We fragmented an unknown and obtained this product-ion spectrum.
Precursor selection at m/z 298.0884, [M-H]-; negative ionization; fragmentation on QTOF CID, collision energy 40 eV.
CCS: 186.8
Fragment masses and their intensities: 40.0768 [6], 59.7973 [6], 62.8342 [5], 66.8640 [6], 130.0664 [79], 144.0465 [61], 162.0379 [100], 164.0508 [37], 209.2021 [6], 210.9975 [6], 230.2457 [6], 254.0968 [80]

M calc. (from [M-H]-): 298.0884 + 1.0073 = 299.0957 Da
For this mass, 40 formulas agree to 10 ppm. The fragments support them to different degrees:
C17H14FNO3 -0.3 ppm, 90%
C7H12F3N7O3 +1.0 ppm, 91%
C11H15FN5O2P +3.1 ppm, 91%
C10H11F2N7O2 +4.8 ppm, 90%
Both C17H14FNO3 and C7H12F3N7O3 annotate the same product ions, yet the formula is C17H14FNO3 (-0.3 ppm, RDBE 11).
Peak-by-peak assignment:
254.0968 C16H13FNO-, loss of carbon dioxide (CO2)
162.0379 C9H5FNO-, loss of C8H8O2
130.0664 C9H8N-, loss of C8H5FO3
Structural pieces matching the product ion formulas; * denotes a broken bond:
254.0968 *c1ccc2c(c1)CN(C(=O)c1cccc(F)c1)CC2
130.0664 *c1ccc2c(c1)CN(*)CC2
Conclusion: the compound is O=C(O)c1ccc2c(c1)CN(C(=O)c1cccc(F)c1)CC2, formula C17H14FNO3.
